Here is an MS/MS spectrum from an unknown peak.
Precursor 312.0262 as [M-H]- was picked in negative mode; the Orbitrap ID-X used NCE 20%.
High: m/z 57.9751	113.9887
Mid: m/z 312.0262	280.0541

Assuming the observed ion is [M-H]-, M is 312.0262 + 1.0073 = 313.0335 Da.
Formula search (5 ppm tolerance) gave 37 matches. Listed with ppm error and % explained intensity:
C12H9F2N3O3S +0.7 ppm, 100%
C7H12F5N3OS2 -2.3 ppm, 100%
C15H11N3OS2 -2.8 ppm, 100%
Result: C15H11N3OS2 (-2.8 ppm, RDBE 12). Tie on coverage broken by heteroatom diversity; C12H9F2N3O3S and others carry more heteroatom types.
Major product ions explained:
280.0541 C15H10N3OS-, loss of S
113.9887 C3H2N2OS-, loss of C12H8NS
Output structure S=c1[nH]nc(CN2c3ccccc3Sc3ccccc32)o1, formula C15H11N3OS2.
